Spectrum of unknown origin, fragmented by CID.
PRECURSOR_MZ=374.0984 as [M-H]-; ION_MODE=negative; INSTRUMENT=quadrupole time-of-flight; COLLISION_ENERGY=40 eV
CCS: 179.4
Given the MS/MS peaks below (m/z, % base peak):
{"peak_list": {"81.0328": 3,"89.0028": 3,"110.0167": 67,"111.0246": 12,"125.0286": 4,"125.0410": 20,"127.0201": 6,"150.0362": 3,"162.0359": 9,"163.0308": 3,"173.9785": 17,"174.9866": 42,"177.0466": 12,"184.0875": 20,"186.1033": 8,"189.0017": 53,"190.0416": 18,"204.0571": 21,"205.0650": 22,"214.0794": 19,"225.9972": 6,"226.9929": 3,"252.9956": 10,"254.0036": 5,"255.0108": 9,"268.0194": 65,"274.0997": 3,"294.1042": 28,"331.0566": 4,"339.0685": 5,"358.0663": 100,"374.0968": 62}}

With [M-H]- as the ion type, we get M = 374.0984 + 1.0073 = 375.1057.
Elemental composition C18H18FN3O3S (+1.0 ppm, RDBE 11), picked from 118 formulas within 10 ppm.
Candidate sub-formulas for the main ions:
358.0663 C17H13FN3O3S-, loss of CH4
339.0685 C17H13N3O3S-, loss of CH4F
268.0194 C10H7FN3O3S-, loss of C8H10
254.0036 C9H5FN3O3S-, loss of C9H12
186.1033 C11H12N3-, loss of C7H5FO3S
184.0875 C11H10N3-, loss of C7H7FO3S
174.9866 C6H4FO3S-, loss of C12H13N3
125.0410 C7H6FO-, loss of C11H11N3O2S
111.0246 C6H4FO-, loss of C12H13N3O2S
Annotation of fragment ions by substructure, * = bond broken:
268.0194 *n1nccc1NS(=O)(=O)c1ccc(F)c(OC)c1
254.0036 *Oc1cc(S(=O)(=O)Nc2ccnn2*)ccc1F
186.1033 *Nc1ccnn1Cc1ccc(C)cc1
184.0875 *Nc1ccnn1Cc1ccc(C)cc1
Annotated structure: 4-fluoro-3-methoxy-N-{1-[(4-methylphenyl)methyl]-1H-pyrazol-5-yl}benzene-1-sulfonamide (C18H18FN3O3S), COc1cc(S(=O)(=O)Nc2ccnn2Cc2ccc(C)cc2)ccc1F
